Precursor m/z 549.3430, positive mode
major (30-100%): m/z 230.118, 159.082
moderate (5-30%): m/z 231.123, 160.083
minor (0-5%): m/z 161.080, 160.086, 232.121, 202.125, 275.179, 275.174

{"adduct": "[2M+H]+", "formula": "C16H22N2O2", "precursor_ion": "C32H45N4O4+", "fragments": "230.118 C14H16NO2+; 159.082 C11H11O+", "smiles": "CN(C)C(=O)CN(C)C(=O)c1ccc2c(c1)CCCC2", "instrument": "Bruker timsTOF Pro 2", "collision_energy": "40 eV", "ccs": "232.5"}
